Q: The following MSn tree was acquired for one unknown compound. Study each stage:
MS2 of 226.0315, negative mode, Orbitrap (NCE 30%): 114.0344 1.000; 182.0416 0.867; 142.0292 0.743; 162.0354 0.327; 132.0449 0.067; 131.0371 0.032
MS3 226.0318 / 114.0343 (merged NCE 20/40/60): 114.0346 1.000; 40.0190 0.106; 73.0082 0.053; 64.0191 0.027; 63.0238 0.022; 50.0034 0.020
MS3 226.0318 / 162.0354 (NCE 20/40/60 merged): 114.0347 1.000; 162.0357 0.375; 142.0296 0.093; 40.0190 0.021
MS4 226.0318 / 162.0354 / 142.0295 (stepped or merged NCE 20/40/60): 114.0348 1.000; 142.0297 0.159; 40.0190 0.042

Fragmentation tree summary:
C10H6F2NO3-, minus C2H2F2O3 gives C8H4N-
C10H6F2NO3-, minus CHFO2 gives C9H5FNO-, minus FH gives C9H4NO-
Adduct	[M-H]-
Formula	C10H7F2NO3
Smiles	OC(=O)c1cc2c(OC(F)F)cccc2[nH]1
